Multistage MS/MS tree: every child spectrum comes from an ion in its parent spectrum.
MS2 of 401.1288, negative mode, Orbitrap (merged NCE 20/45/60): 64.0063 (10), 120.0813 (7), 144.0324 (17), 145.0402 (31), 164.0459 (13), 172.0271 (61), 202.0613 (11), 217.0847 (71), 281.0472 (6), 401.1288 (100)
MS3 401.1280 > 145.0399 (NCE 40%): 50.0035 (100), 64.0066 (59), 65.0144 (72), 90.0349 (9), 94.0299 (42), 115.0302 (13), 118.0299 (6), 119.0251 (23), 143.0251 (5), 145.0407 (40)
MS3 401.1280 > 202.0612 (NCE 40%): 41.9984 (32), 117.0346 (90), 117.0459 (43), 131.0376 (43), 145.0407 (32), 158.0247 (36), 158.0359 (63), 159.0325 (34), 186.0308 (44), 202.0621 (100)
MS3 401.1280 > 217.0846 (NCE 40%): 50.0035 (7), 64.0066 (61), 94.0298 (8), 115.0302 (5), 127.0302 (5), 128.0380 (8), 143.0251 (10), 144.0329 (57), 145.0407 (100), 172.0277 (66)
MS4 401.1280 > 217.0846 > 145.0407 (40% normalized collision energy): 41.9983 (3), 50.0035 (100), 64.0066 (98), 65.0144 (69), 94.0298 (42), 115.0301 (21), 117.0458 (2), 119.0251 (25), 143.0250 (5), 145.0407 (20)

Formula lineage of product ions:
C19H21N4O4S- -(C9H13NO2S)-> C10H8N3O2-
C19H21N4O4S- -(C8H10NO2S)-> C11H11N3O2- -(C3H6NO)-> C8H5N2O-
1. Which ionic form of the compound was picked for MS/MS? [M-H]-
2. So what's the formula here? C19H22N4O4S
3. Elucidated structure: CCN(c1ccccc1)S(=O)(=O)c1cc(-c2[nH]ncc2C(=O)N(C)C)oc1C
4. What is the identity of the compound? 5-{4-[ETHYL(PHENYL)SULFAMOYL]-5-METHYLFURAN-2-YL}-N,N-DIMETHYL-1H-PYRAZOLE-4-CARBOXAMIDE
